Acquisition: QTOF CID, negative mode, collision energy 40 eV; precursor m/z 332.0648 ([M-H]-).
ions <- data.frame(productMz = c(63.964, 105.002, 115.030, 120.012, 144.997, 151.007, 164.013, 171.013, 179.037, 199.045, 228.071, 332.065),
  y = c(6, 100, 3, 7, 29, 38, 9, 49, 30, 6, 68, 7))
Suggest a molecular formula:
C13H17ClFN3O2S
Label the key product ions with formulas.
228.071 C10H12ClFN3-, 171.013 C7H5ClFN2-, 105.002 C3H5O2S-
Suggested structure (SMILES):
C1CN(S(=O)(=O)C2CC2)CCC1Nc1ncc(Cl)cc1F
Substance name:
5-chloro-N-[1-(cyclopropanesulfonyl)piperidin-4-yl]-3-fluoropyridin-2-amine
